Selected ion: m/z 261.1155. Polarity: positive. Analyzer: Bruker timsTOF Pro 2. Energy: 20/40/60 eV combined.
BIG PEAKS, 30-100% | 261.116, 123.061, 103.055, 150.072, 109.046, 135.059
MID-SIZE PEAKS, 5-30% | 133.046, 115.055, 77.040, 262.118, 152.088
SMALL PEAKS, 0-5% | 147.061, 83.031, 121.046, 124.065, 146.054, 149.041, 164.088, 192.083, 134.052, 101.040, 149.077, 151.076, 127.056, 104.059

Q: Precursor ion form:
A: [M+H]+
Q: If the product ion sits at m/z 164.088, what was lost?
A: C3H3N3O
Q: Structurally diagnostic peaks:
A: 109.046 = fluorobenzyl
Q: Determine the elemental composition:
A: C13H13FN4O
Q: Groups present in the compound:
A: amide, benzene ring, aryl fluoride
Q: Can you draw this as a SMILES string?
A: O=C(Cn1ccnn1)NC1CC1c1ccc(F)cc1
